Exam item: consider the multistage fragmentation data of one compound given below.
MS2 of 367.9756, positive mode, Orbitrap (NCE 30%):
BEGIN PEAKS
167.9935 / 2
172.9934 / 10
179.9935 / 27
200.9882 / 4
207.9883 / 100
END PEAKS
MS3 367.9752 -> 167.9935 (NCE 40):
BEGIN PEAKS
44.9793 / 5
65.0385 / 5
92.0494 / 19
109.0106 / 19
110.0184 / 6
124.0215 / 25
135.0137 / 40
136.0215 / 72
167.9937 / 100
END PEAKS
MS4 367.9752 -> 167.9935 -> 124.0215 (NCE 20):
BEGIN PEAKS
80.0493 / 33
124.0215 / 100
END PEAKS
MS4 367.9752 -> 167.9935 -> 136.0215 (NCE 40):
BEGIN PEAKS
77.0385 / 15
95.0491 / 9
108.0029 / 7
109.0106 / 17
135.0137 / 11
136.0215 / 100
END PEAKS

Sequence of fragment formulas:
C14H11ClN3OS3+ -(C7H5ClN2OS)-> C7H6NS2+ -(CS)-> C6H6NS+
C14H11ClN3OS3+ -(C7H5ClN2OS)-> C7H6NS2+ -(S)-> C7H6NS+
{"adduct": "[M+H]+", "formula": "C14H10ClN3OS3", "smiles": "N(N=Cc1ccc(Cl)s1)C(=O)CSc1nc2ccccc2s1"}
